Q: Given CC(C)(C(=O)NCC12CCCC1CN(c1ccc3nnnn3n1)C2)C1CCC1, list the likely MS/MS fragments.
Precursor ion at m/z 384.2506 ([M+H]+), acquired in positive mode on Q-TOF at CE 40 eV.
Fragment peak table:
[93.071, 101] C7H9+, [97.102, 1000] C7H13+, [110.097, 301] C7H12N+, [122.097, 163] C8H12N+, [145.077, 200] C9H9N2+,
[146.085, 521] C9H10N2+, [159.093, 135], [160.113, 325] C11H14N+, [173.108, 320], [174.116, 398],
[175.124, 397], [187.124, 542] C12H15N2+, [203.130, 113], [204.151, 119], [230.131, 185],
[263.212, 346] C16H27N2O+, [300.208, 763], [301.218, 204], [328.239, 511], [384.252, 685] C20H30N7O+
